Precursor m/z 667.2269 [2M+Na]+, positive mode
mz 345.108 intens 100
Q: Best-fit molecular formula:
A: C16H14N6O2
Q: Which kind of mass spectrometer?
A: Bruker timsTOF Pro 2
Q: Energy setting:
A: stepped 20/40/60 eV
Q: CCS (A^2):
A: 241.9
